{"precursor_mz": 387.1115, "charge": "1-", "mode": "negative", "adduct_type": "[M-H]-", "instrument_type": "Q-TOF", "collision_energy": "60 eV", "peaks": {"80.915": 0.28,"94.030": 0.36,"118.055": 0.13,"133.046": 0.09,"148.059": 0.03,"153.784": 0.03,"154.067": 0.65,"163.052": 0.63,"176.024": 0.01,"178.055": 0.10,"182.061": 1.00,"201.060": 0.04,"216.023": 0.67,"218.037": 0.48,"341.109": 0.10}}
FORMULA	C20H21ClN2O4
SMILES	Clc1ccccc1Cn1cc(C(=O)N2CC(C(=O)O)CCC2C)ccc1=O
